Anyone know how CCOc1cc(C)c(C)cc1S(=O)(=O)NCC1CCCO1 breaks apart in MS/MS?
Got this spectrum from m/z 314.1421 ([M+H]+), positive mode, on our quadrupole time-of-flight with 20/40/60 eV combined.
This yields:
77.0387:178[C6H5+] 79.0543:139 84.0810:293[C5H10N+] 91.0543:342[C7H7+] 92.0621:178[C7H8+] 93.0697:116[C7H9+] 123.0810:83[C8H11O+] 141.0375:360[C7H9OS+] 164.0388:96[C5H10NO3S+] 169.0327:999[C8H9O2S+] 213.0590:176[C10H13O3S+]
Collision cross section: 171.4
